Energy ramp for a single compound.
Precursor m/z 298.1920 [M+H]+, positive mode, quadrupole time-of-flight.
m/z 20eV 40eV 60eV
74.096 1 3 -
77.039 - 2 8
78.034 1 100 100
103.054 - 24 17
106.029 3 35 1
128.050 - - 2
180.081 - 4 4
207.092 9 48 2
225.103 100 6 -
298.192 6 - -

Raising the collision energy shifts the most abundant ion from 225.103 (C14H13N2O+) to 78.034 (C5H4N+).
Formula	C18H23N3O
Smiles	CCN(CC)C(CNC(=O)c1ccccn1)c1ccccc1
